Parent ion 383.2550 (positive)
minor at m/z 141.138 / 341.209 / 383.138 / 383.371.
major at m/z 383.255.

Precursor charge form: [M+H]+. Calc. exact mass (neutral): 382.2481. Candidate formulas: C21H30N6O (-1.0 ppm), C16H30F4N6 (+2.4 ppm), C18H36F2N2O2S (+3.1 ppm); 19 CHNOPSFCl formulas within 5 ppm. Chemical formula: C21H30N6O. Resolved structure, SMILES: c1(C#N)nccnc1N1CCC(OCC#CCN2CCN(C(C)C)CC2)CC1. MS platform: Orbitrap ID-X. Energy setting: NCE 20%.
